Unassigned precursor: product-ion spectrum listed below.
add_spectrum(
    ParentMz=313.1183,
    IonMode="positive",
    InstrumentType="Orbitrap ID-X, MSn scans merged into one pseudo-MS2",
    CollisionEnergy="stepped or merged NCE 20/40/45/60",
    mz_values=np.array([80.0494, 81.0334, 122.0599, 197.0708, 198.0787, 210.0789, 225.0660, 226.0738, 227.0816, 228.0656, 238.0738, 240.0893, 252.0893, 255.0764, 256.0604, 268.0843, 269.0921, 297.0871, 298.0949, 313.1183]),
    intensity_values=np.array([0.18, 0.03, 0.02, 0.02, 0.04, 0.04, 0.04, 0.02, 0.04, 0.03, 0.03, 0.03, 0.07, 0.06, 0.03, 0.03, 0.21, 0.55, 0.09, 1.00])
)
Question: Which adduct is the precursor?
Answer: [M+H]+
Question: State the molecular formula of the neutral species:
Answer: C17H16N2O4
Question: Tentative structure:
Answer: COc1ccc(-c2nc3ccc(NC(C)=O)cc3o2)cc1OC
